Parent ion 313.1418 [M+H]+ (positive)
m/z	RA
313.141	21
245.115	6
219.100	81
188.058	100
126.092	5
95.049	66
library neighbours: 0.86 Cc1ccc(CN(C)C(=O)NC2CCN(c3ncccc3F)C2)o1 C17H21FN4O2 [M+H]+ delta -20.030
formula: C15H16N6O2
groups: urea; furan; pyrazole; pyrimidine
smiles: CC(c1ccco1)N(C)C(=O)Nc1cnn(-c2ncccn2)c1
instrument: Bruker timsTOF Pro 2
collision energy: 20 eV
ccs: 174.8
